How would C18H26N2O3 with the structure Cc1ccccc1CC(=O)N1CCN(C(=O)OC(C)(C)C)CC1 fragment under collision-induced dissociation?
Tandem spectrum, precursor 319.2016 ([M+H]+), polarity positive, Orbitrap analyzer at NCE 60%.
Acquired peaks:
191.0854 / 2
113.0706 / 3
105.0695 / 100
87.0913 / 72
85.0756 / 2
70.0648 / 3
44.0493 / 6
